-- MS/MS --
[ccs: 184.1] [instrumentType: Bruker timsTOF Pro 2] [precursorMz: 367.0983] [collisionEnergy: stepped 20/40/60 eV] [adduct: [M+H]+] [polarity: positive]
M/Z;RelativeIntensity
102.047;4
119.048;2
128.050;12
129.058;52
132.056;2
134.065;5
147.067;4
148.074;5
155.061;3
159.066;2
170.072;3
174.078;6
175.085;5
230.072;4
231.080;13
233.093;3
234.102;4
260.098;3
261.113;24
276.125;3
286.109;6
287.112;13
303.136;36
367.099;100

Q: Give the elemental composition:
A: C17H14N6O2S
Q: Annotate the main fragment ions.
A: 174.078 C8H8N5+; 147.067 C7H7N4+; 129.058 C9H7N+; 128.050 C9H6N+
Q: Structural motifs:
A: sulfonamide, benzene ring, pyridine, pyrazole, pyrimidine
Q: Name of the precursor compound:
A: N-[4-(1-methyl-1H-pyrazol-4-yl)pyrimidin-2-yl]isoquinoline-5-sulfonamide
Q: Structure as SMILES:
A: Cn1cc(-c2ccnc(NS(=O)(=O)c3cccc4cnccc34)n2)cn1
